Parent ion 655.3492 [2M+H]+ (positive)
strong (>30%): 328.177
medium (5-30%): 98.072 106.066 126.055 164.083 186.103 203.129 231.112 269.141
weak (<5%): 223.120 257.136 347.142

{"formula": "C17H21N5O2", "fragments": "328.177 C17H22N5O2+, 231.112 C13H15N2O2+, 203.129 C11H15N4+, 186.103 C11H12N3+, 164.083 C8H10N3O+, 126.055 C6H8NO2+, 106.066 C7H8N+, 98.072 C4H8N3+", "smiles": "C1C(C(=O)NC(c2ccccc2)c2nnc(C)n2C)CN1C(C)=O", "name": "1-acetyl-N-[(4,5-dimethyl-4H-1,2,4-triazol-3-yl)(phenyl)methyl]azetidine-3-carboxamide", "instrument": "Bruker timsTOF Pro 2", "collision_energy": "40 eV", "ccs": "244.3"}
